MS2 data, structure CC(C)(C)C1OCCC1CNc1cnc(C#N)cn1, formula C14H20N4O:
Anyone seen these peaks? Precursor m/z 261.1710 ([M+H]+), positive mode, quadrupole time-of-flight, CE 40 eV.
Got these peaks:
133.051	100 <C6H5N4+>
106.041	38 <C5H4N3+>
104.024	17 <C5H2N3+>
93.032	2
81.070	2 <C6H9+>
79.029	5 <C4H3N2+>
77.014	4 <C4HN2+>
Collision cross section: 163.2
